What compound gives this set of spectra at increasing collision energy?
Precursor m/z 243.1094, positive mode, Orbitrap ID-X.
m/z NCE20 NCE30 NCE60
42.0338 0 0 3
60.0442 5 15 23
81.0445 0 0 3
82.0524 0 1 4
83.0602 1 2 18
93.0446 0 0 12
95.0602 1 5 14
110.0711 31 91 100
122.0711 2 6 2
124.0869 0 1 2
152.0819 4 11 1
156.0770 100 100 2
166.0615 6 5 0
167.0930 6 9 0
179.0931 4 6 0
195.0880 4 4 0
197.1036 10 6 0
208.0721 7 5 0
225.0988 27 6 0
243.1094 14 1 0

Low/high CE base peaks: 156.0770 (C6H10N3O2+) / 110.0711 (C5H8N3+).
adduct: [M+H]+
fragments: 225.0988 C9H13N4O3+, 156.0770 C6H10N3O2+, 152.0819 C7H10N3O+, 110.0711 C5H8N3+, 95.0602 C5H7N2+, 93.0446 C5H5N2+, 83.0602 C4H7N2+, 60.0442 C2H6NO+
formula: C9H14N4O4
class: Amino acids, peptides, and analogues
smiles: NC(CO)C(=O)NC(Cc1cnc[nH]1)C(=O)O
name: Ser-His
